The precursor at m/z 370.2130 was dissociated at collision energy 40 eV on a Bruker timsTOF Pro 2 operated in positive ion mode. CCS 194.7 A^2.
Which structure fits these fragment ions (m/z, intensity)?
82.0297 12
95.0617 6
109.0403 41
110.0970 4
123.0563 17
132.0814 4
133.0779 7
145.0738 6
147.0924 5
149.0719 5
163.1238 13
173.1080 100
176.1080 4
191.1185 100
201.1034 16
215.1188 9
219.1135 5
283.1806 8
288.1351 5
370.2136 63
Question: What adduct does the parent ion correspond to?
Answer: [M+H]+
Question: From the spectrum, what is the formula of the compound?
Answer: C21H27N3O3
Question: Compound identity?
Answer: 3-[4-(3-cyclohexyl-1-methyl-1H-pyrazole-4-carbonyl)morpholin-2-yl]phenol
Question: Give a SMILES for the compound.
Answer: Cn1cc(C(=O)N2CCOC(c3cccc(O)c3)C2)c(C2CCCCC2)n1
